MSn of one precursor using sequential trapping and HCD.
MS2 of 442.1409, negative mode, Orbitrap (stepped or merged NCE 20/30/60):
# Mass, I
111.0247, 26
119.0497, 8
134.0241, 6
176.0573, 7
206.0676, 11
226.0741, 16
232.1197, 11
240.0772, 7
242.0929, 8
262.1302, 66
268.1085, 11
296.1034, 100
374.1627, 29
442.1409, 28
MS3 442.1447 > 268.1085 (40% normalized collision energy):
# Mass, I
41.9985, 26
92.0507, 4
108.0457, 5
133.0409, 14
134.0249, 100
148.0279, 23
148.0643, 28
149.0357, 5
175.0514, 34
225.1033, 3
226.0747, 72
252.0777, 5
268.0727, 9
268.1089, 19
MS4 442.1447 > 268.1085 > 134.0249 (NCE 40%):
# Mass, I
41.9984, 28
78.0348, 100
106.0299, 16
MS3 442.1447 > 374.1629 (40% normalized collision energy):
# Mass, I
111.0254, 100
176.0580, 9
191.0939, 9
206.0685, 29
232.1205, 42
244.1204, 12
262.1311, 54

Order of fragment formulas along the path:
C25H20N3O5- -(C10H6O3)-> C15H14N3O2- -(C8H10N2)-> C7H4NO2-
Ionization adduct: [M-H]-. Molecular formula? C25H21N3O5. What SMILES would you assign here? CC1Oc2ccc(NC(=O)c3cccc(NC(=O)C4Cc5ccccc5O4)c3)cc2NC1=O.
